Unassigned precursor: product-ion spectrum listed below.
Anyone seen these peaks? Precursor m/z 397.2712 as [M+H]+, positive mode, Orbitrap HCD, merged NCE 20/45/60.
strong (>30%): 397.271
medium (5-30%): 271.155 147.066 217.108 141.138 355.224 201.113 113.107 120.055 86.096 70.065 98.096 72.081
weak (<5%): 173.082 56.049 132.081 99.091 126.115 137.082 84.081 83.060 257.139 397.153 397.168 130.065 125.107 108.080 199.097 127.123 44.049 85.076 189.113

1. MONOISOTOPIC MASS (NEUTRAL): 396.2638
2. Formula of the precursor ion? C22H33N6O+
3. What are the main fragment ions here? 355.224 C19H27N6O+, 271.155 C15H19N4O+, 217.108 C11H13N4O+, 147.066 C7H7N4+, 141.138 C8H17N2+
4. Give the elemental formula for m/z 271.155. C15H19N4O+
5. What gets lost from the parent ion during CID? C3H6 (propene) to 355.224
6. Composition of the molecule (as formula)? C22H32N6O
7. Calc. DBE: 10
8. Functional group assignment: tertiary amine, aniline nitrogen, piperidine, piperazine, imidazole, alkyne
9. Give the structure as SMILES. CC(C)N1CCN(CC#CCOC2CCN(c3ccc4nccn4n3)CC2)CC1
